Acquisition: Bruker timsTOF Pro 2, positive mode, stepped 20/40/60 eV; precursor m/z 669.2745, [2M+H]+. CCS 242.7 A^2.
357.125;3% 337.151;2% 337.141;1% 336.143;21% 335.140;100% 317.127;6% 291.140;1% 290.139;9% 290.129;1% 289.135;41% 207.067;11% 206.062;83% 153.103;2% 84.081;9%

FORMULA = C17H19FN2O4
DIAGNOSTIC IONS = 84.081 = tetrahydropyridinium (piperidine type)
GROUPS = carboxylic acid; amide; lactam; benzene ring; piperidine; aryl fluoride
SMILES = O=C(O)C1CCCCN1C(=O)c1cc(N2CCCC2=O)ccc1F
